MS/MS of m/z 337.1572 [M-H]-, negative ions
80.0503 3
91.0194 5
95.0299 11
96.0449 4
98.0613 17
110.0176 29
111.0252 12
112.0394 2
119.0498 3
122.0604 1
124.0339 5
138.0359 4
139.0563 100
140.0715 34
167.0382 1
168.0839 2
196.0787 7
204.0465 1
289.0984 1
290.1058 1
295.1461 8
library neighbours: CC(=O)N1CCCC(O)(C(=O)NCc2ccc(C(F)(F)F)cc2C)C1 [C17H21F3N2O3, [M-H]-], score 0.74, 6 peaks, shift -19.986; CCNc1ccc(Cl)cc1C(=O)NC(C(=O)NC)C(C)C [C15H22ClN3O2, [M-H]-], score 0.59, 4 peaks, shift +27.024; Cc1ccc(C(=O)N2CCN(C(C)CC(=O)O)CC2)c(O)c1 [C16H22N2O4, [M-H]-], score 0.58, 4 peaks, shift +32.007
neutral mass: 338.1642
formula: C17H23FN2O4
fragments: 140.0715 C7H10NO2-, 139.0563 C8H8FO-, 111.0252 C6H4FO-, 110.0176 C6H3FO-, 98.0613 C5H8NO-
groups: amide; alcohol; benzene ring; piperidine; aryl fluoride
smiles: CCOc1ccc(CNC(=O)C2(O)CCCN(C(C)=O)C2)cc1F
instrument: Bruker timsTOF Pro 2
collision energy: 40 eV
ccs: 193.9
